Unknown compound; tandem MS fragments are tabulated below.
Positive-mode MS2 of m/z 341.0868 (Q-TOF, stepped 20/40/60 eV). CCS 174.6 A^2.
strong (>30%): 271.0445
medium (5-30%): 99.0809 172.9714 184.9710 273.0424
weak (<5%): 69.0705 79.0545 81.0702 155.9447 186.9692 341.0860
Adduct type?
[M+H]+
Write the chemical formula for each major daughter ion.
271.0445 C11H16BrN2O+; 184.9710 C6H6BrN2+; 99.0809 C6H11O+
Annotation, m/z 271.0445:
C11H16BrN2O+
Give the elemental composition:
C15H21BrN2O2
List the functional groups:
amide; pyridine; aryl bromide
What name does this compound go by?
N-(5-bromopyridin-2-yl)-N-[(oxan-4-yl)methyl]butanamide
Structural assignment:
CCCC(=O)N(CC1CCOCC1)c1ccc(Br)cn1
